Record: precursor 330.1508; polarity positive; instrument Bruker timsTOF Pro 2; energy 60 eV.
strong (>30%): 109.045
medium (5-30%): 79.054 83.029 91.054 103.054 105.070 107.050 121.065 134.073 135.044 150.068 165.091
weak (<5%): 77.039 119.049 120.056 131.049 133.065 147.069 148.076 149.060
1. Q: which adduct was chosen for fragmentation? [M+H]+
2. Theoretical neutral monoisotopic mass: 329.1427
3. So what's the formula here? C19H20FNO3
4. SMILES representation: COc1cc2c(cc1OC)CN(C(=O)Cc1ccc(F)cc1)CC2
